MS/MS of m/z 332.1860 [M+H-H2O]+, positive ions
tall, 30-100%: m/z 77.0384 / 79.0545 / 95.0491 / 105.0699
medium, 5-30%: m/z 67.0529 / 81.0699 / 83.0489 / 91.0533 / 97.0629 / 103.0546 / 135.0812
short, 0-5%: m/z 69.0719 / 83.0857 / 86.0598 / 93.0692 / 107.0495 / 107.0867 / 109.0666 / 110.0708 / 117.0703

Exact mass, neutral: 349.1889
Formulas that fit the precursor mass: C15H23F4N5 (+0.9 ppm), C19H27NO5 (+1.0 ppm), C17H32FNOS2 (-4.7 ppm), C12H24FN7O4 (+5.5 ppm), C13H25F2N7S (+9.4 ppm); 30 CHNOPSFCl formulas within 10 ppm
Assigned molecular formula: C19H27NO5
Can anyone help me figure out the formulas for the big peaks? 105.0699 C8H9+; 95.0491 C6H7O+; 77.0384 C6H5+
What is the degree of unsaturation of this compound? 7
Resolved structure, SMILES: Cc1ccc(C)c(OCCC(=O)NCC(C(=O)O)C2CCOCC2)c1
MS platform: Bruker timsTOF Pro 2
Energy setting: 60 eV
Collision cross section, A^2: 183.9
